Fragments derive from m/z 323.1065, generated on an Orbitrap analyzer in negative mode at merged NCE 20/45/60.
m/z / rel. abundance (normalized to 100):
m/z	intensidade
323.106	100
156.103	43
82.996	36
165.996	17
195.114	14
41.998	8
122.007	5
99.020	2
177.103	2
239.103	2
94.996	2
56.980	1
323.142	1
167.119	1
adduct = [M-H]-
formula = C15H20N2O4S
smiles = O=C(O)CCC1CCCN(C(=O)CNC(=O)c2cccs2)C1
